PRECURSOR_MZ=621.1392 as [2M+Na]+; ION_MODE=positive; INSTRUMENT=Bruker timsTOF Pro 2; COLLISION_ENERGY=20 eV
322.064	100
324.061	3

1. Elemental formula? C14H18ClNO2S
